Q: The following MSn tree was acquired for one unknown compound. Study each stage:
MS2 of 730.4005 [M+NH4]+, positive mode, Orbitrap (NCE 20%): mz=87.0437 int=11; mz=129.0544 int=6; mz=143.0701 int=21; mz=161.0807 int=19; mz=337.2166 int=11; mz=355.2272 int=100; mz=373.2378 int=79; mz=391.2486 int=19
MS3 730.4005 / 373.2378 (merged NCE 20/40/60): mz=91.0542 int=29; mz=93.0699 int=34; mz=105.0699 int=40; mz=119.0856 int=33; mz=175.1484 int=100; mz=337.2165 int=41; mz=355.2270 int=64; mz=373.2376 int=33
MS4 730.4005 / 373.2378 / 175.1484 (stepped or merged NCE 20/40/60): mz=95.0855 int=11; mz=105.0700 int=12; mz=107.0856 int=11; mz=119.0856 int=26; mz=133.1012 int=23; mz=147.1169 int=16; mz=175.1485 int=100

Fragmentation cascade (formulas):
C36H60NO14+, minus C13H27NO10 gives C23H33O4+, minus C10H14O4 gives C13H19+
Give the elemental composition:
C36H56O14
Common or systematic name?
Acobioside a
Molecular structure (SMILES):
COC1C(O)C(OC2CC(O)C3(C)C(CCC4C3CCC3(C)C(C5=CC(=O)OC5)CCC43O)C2)OC(C)C1OC1OC(CO)C(O)C(O)C1O
Isolated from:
Acokanthera oblongifolia
